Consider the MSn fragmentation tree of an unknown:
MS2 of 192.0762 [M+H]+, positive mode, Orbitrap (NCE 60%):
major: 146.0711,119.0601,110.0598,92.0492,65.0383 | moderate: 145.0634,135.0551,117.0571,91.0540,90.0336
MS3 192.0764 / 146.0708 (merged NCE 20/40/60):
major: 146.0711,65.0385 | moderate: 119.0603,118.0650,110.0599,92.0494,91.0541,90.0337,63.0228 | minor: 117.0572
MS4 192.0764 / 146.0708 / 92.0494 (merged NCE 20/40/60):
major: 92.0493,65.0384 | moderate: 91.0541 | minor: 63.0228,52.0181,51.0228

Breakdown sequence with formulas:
C9H10N3O2+, minus CH2O2 gives C8H8N3+, minus C2H2N2 gives C6H6N+
1. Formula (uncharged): C9H9N3O2
2. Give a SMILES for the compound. Cc1cnc2c(cnn2CC(=O)O)c1
